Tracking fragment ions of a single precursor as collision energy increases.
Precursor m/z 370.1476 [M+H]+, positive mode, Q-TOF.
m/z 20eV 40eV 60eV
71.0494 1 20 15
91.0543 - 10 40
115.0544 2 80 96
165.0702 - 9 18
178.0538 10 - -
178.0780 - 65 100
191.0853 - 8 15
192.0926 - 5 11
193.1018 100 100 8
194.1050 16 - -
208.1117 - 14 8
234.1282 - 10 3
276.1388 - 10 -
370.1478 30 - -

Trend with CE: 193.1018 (C15H13+) dominant early, 178.0780 (C14H10+) dominant late.
What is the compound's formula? C21H23NO3S. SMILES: CS(=O)(=O)C1(C(=O)N2Cc3ccccc3C(c3ccccc3)C2)CCC1. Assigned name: 2-(1-methanesulfonylcyclobutanecarbonyl)-4-phenyl-1,2,3,4-tetrahydroisoquinoline.
